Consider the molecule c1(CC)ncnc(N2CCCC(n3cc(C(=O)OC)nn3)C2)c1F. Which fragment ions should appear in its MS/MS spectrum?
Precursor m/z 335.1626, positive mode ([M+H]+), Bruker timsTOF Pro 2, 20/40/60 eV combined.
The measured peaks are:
(98.0408,3)
(125.0515,8)
(126.0592,7)
(138.0484,6)
(140.0706,3)
(142.0780,3)
(154.0782,42)
(160.0876,3)
(165.0707,4)
(166.0780,3)
(180.0937,86)
(188.1188,4)
(190.1344,6)
(208.1253,100)
(335.1637,29)
Collision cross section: 171.9
